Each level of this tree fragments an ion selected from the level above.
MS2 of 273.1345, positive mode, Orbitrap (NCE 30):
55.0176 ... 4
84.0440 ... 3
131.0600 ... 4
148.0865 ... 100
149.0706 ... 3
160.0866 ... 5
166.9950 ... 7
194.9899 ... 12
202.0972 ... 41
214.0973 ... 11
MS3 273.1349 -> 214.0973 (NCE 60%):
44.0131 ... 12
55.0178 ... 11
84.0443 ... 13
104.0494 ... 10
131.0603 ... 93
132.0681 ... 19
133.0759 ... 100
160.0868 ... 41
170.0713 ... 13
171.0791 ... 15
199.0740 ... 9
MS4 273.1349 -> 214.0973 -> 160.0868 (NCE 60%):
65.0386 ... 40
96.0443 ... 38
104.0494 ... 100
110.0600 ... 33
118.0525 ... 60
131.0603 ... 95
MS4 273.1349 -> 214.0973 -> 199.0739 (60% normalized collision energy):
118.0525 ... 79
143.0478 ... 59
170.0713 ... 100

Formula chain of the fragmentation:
C14H17N4O2+ -(C2H5NO)-> C12H12N3O+ -(C3H2O)-> C9H10N3+
C14H17N4O2+ -(C2H5NO)-> C12H12N3O+ -(CH3)-> C11H9N3O+
1. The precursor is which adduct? [M+H]+
2. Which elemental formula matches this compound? C14H16N4O2
3. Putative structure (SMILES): CCc1cccnc1-c1noc(C2CN(C(C)=O)C2)n1
4. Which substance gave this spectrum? 1-{3-[3-(3-ethylpyridin-2-yl)-1,2,4-oxadiazol-5-yl]azetidin-1-yl}ethan-1-one
